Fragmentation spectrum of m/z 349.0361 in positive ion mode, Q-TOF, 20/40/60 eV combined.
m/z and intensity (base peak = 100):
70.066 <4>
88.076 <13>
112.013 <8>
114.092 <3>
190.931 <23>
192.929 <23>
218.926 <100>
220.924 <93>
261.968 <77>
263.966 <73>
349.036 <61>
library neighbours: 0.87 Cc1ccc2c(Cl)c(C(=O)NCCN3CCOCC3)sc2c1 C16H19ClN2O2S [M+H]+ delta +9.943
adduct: [M+H]+
neutral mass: 348.0285
formula: C13H15BrF2N2O2
name: 3-bromo-2,5-difluoro-N-{2-[(3R)-3-hydroxypyrrolidin-1-yl]ethyl}benzamide
smiles: O=C(NCCN1CCC(O)C1)c1cc(F)cc(Br)c1F
